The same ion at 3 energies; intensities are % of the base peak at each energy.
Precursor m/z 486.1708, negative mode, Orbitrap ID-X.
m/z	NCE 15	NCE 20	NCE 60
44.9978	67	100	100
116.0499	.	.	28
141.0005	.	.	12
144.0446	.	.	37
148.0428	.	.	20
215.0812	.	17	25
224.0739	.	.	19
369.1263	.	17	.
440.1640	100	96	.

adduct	[M+HCOO]-
fragments	440.1640 C23H26N3O4S-; 369.1263 C20H21N2O3S-; 116.0499 C8H6N-
formula	C23H27N3O4S
smiles	CCNC(=O)C1Cc2ccccc2N1C(=O)c1ccc(S(=O)(=O)N2CCCCC2)cc1
